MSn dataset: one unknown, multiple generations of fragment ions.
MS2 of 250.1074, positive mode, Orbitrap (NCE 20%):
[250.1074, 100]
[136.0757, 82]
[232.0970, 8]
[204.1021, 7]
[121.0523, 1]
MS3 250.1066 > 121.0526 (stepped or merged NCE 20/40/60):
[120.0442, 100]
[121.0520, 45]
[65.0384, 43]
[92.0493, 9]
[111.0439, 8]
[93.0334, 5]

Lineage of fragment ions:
C13H16NO4+ -(C6H9O3)-> C7H7NO+
What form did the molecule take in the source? [M+H]+. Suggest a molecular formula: C13H15NO4. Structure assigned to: 1-(2-methoxyphenyl)-6-oxopiperidine-3-carboxylic acid. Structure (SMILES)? COc1ccccc1N1CC(C(=O)O)CCC1=O.
